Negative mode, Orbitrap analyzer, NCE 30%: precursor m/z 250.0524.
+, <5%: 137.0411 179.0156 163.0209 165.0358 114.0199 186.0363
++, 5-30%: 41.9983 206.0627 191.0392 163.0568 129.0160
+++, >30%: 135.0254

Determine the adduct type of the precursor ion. [M-H]-. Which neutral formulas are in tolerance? C12H10FNO4 (+1.2 ppm), C8H15ClN3O2P (+2.5 ppm), C13H6FN5 (-4.2 ppm), C7H14ClN5OS (-4.3 ppm), C7H11ClFN5O2 (+4.6 ppm); 11 CHNOPSFCl formulas within 5 ppm. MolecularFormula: C12H10FNO4. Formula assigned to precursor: C12H9FNO4-. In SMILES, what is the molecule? CC(NC(=O)c1cc2cc(F)ccc2o1)C(=O)O.
